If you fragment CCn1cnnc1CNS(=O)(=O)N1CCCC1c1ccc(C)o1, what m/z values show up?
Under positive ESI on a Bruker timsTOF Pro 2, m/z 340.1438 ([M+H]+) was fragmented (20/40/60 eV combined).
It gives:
<pre>
82.0414 = 9
98.0723 = 16
109.0658 = 5
110.0724 = 44
115.0552 = 4
117.0705 = 9
127.0988 = 60
135.0818 = 21
152.1077 = 38
189.0450 = 100
258.1030 = 5
340.1450 = 8
</pre>
